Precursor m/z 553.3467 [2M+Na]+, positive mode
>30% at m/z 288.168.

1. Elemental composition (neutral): C14H23N3O2
2. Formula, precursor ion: C28H46N6NaO4+
3. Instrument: Bruker timsTOF Pro 2
4. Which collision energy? stepped 20/40/60 eV
5. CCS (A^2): 238.8
